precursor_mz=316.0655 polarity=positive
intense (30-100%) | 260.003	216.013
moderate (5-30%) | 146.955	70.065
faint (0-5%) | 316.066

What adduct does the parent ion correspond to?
[M+H]+
Predicted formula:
C12H18BrN3O2
RDB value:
5
Resolved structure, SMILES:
CC(C)(C)OC(=O)N1CCCC1c1ncc(Br)[nH]1
MS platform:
Orbitrap ID-X
CE:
NCE 15%
